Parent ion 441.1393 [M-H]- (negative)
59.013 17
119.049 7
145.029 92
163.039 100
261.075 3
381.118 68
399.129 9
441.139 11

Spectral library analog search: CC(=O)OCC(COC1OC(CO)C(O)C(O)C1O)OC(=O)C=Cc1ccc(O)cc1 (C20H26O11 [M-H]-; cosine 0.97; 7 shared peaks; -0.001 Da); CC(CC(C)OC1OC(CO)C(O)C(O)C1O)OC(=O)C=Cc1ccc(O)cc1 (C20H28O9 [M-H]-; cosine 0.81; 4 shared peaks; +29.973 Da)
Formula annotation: C20H26O11
Losses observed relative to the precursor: C2H4O2 (acetic acid) to 381.118
What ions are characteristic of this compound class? 163.039 = coumarate; 59.013 = acetate or sugar cross-ring ion
Hydrogen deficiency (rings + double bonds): 8
What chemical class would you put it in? Glycerolipids
What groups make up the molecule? ester, phenol, alcohol, glycoside, benzene ring
Candidate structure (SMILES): CC(=O)OCC(COC(=O)C=Cc1ccc(O)cc1)OC1OC(CO)C(O)C(O)C1O
What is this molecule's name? Regaloside B
Which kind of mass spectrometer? Orbitrap ID-X
Collision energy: NCE 30%
